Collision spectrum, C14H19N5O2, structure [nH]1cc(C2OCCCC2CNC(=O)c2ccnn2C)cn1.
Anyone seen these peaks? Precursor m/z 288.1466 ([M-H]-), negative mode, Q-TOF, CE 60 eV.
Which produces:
105.0456/19
106.0541/100
133.0757/3
151.0869/10
CCS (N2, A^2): 170.6
